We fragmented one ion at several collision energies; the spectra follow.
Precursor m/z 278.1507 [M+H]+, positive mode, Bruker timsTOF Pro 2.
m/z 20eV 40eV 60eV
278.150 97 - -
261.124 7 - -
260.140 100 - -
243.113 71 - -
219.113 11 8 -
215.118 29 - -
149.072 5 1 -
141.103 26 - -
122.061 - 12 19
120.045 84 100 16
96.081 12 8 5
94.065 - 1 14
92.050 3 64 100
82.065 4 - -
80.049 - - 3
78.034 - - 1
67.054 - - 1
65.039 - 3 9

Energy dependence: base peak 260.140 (C14H18N3O2+) at low CE -> 92.050 (C6H6N+) at high CE.
{"fragments": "260.140 C14H18N3O2+; 243.113 C14H15N2O2+; 219.113 C12H15N2O2+; 215.118 C13H15N2O+; 141.103 C7H13N2O+; 122.061 C7H8NO+; 120.045 C7H6NO+; 96.081 C6H10N+", "formula": "C14H19N3O3", "smiles": "Cc1ccc(C(=O)N2CCCC(O)(CC(N)=O)C2)cn1"}
